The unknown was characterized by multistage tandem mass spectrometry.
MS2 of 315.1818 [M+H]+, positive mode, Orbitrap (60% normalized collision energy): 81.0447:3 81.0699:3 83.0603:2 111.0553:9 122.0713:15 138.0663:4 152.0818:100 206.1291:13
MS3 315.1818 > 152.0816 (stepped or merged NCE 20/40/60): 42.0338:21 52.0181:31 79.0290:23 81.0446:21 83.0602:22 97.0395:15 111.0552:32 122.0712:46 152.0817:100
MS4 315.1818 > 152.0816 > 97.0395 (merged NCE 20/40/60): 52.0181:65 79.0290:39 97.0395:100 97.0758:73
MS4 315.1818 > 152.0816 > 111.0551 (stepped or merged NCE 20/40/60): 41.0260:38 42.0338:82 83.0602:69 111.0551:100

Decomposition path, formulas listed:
C17H23N4O2+ -(C10H13NO)-> C7H10N3O+ -(C3H5N)-> C4H5N2O+
C17H23N4O2+ -(C10H13NO)-> C7H10N3O+ -(C2H3N)-> C5H7N2O+
1. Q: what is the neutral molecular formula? C17H22N4O2
2. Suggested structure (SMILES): COc1nccnc1N1CCCC(COc2ccnc(C)c2)C1
